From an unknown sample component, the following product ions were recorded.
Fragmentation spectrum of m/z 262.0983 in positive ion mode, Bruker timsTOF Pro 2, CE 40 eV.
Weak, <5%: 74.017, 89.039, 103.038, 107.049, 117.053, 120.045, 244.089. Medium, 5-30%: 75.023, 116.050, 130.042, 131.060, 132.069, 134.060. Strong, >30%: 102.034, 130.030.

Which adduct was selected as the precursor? [M+H]+. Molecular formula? C16H11N3O. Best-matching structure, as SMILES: N#Cc1ccc(C(=O)Nc2ccc3[nH]ccc3c2)cc1. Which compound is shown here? 4-cyano-N-(1H-indol-5-yl)benzamide.
